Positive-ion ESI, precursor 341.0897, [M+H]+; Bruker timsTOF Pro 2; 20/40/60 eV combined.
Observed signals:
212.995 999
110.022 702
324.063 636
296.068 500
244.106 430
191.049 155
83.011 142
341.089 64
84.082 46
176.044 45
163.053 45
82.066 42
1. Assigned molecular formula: C11H15F3N4O3S
2. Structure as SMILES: FC(F)(F)Cn1cc(S(=O)(=O)N2CC(C)C(C(N)=O)C2)cn1
